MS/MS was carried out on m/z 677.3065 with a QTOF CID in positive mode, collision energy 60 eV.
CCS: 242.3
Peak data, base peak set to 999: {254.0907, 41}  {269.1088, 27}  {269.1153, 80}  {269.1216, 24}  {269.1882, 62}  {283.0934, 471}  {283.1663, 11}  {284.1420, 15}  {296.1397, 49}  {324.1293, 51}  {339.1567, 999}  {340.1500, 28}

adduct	[2M+H]+
formula	C17H18N6O2
fragments	339.1567 C17H19N6O2+, 283.0934 C13H11N6O2+, 269.1153 C13H13N6O+
smiles	N1(C)C(=O)C(C)(C)COc2ccc(Nc3ncnc4[nH]ncc34)cc21
